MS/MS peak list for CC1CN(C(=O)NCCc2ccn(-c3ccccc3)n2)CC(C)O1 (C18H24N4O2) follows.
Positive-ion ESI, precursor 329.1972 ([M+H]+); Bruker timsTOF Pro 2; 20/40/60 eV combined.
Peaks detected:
91.056 3
98.097 5 C6H12N+
116.108 14 C6H14NO+
117.063 3
144.082 3
171.093 44 C11H11N2+
214.099 100 C12H12N3O+
329.198 6 C18H25N4O2+
